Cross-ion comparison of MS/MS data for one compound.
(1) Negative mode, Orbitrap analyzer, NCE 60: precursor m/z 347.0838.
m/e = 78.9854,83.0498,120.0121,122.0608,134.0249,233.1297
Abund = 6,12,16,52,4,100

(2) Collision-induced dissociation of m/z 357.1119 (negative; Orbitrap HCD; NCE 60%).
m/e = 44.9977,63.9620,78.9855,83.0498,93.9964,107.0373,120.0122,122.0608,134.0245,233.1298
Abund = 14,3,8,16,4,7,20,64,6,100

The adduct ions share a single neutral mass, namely 312.1144 from 347.0838 as [M+Cl]-; 312.1137 from 357.1119 as [M+HCOO]-.
{"formula": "C14H20N2O4S", "fragments": "from the [M+HCOO]- precursor, 233.1298 C13H17N2O2-; 122.0608 C7H8NO-; 120.0122 C3H6NO2S-; 83.0498 C5H7O-; 78.9855 CH3O2S-", "smiles": "COc1ccccc1NC(=O)C1CCCN(S(C)(=O)=O)C1"}
